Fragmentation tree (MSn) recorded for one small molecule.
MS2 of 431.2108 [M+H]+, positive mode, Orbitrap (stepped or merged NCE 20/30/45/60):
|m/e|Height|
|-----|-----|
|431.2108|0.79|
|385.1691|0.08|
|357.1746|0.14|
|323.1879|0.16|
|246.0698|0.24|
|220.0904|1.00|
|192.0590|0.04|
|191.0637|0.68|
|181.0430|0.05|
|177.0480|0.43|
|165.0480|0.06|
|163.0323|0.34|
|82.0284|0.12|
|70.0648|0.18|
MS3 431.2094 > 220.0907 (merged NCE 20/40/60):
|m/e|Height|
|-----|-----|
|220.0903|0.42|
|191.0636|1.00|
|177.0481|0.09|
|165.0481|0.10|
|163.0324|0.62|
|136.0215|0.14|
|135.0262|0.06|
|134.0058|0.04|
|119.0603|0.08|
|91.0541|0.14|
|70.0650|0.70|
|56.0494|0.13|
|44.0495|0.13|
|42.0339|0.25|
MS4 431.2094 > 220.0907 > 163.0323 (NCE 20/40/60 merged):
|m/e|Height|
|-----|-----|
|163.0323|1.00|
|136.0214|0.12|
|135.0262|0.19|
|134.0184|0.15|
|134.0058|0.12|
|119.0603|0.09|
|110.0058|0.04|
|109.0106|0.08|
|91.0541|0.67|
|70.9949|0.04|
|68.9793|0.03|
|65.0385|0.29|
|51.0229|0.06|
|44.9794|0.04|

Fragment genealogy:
C22H31N4O3S+ -(C11H17NO3)-> C11H14N3S+ -(C3H7N)-> C8H7N2S+
Chemical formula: C22H30N4O3S. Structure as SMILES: C(NC(=O)N1CCCn2nc(-c3cccs3)cc2C1)C1CCC(C(=O)OCC)CC1.
